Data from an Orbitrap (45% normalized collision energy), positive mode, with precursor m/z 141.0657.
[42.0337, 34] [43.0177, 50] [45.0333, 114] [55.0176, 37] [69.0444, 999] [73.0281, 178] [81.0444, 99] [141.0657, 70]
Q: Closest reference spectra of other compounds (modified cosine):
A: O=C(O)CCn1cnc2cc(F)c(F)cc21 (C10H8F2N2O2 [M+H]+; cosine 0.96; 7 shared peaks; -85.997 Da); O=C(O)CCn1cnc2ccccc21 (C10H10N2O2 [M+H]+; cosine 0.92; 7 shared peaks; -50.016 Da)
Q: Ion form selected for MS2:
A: [M+H]+
Q: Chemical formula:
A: C6H8N2O2
Q: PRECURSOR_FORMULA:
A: C6H9N2O2+
Q: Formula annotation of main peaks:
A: 81.0444 C4H5N2+, 73.0281 C3H5O2+, 69.0444 C3H5N2+, 45.0333 C2H5O+, 43.0177 C2H3O+
Q: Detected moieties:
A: carboxylic acid; imidazole
Q: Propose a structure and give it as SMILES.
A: C(=O)(O)CCn1ccnc1
